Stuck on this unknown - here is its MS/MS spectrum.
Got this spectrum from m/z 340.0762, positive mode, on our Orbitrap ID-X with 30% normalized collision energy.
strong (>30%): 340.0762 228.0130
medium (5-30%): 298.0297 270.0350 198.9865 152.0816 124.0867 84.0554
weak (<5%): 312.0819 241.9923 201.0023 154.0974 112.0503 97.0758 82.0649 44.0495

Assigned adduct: [M+H]+. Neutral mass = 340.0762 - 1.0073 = 339.0689 Da.
Allowing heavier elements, C13H18BrN5O fits at -1.6 ppm (RDBE 7).
With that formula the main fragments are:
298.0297 C10H13BrN5O+, loss of propene (C3H6)
270.0350 C9H13BrN5+, loss of C4H6O
228.0130 C8H11BrN3+, loss of C5H8N2O
198.9865 C7H8BrN2+, loss of C6H11N3O
154.0974 C7H12N3O+, loss of C6H7BrN2
152.0816 C7H10N3O+, loss of C6H9BrN2
124.0867 C6H10N3+, loss of C7H9BrN2O
84.0554 C3H6N3+, loss of C10H13BrN2O
82.0649 C5H8N+, loss of C8H11BrN4O
Which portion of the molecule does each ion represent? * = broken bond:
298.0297 *c1noc(CN2CC(Cn3cc(Br)cn3)C2)n1
228.0130 *CN1CC(Cn2cc(Br)cn2)C1
198.9865 *CC(C*)Cn1cc(Br)cn1
82.0649 *CC1CN(C*)C1
Final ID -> CC(C)c1noc(CN2CC(Cn3cc(Br)cn3)C2)n1 | C13H18BrN5O
